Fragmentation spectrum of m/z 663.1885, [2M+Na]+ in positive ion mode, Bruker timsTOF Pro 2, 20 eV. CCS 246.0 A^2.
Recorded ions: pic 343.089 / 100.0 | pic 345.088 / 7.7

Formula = C16H17FN2O2S
